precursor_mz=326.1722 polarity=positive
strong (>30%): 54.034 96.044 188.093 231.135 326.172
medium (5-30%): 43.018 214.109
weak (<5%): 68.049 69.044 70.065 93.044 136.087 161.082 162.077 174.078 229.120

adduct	[M+H]+
neutral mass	325.1651
formula	C16H19N7O
fragments	231.135 C11H15N6+; 214.109 C11H12N5+; 188.093 C9H10N5+; 96.044 C5H6NO+; 54.034 C3H4N+
groups	tertiary amine; piperazine; pyrazole; pyrimidine
smiles	Cc1oncc1CN1CCN(c2cc(-n3cccn3)ncn2)CC1
name	4-{4-[(5-methyl-1,2-oxazol-4-yl)methyl]piperazin-1-yl}-6-(1H-pyrazol-1-yl)pyrimidine
instrument	Orbitrap ID-X
collision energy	NCE 20/30/60 merged
